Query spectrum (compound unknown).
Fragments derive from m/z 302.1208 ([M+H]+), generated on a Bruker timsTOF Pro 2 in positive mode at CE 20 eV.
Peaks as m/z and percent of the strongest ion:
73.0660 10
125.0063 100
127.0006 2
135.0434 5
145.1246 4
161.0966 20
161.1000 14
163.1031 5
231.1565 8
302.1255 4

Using [M+H]+, the arithmetic 302.1208 - 1.0073 gives 301.1135 Da for M.
37 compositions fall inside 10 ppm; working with C17H19NO2S (-0.4 ppm; RDBE 9).
Here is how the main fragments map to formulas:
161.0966 C11H13O+, loss of C6H7NOS
125.0063 C6H5OS+, loss of C11H15NO
Matched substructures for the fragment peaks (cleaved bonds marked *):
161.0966 *C(c1ccc(OC)cc1)C1CC1
125.0063 *C(=O)c1ccc(C)s1
Verdict: N-[cyclopropyl(4-methoxyphenyl)methyl]-5-methylthiophene-2-carboxamide, formula C17H19NO2S, SMILES COc1ccc(C(NC(=O)c2ccc(C)s2)C2CC2)cc1.
